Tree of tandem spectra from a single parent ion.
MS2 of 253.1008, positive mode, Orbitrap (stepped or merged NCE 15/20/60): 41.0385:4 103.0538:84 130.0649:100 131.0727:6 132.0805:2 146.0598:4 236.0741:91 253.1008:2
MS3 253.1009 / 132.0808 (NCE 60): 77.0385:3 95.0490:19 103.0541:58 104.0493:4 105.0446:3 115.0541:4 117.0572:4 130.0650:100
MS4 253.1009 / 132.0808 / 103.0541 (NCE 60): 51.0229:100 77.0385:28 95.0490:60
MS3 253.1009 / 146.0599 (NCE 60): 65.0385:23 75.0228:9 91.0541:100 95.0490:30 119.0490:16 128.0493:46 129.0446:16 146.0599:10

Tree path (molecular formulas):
C12H17N2O2S+, minus C3H7NO2S gives C9H10N+, minus CH3N gives C8H7+
{"adduct": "[M+H]+", "formula": "C12H16N2O2S", "smiles": "NC1c2ccccc2CC1NS(=O)(=O)C1CC1"}
